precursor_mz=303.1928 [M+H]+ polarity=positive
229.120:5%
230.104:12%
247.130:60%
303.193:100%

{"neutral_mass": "302.1855", "candidate_formulas": "C15H22N6O (0.0 ppm), C17H25F3O (-0.7 ppm), C7H24ClFN10 (-0.9 ppm), C10H22F4N6 (+4.4 ppm); 9 CHNOPSFCl formulas within 5 ppm", "formula": "C15H22N6O", "neutral_losses": "C4H8 (butene) to 247.130", "smiles": "Cc1nnc2c(N3CCC(C(=O)NC(C)(C)C)C3)nccn12", "instrument": "Orbitrap ID-X", "collision_energy": "NCE 20%"}
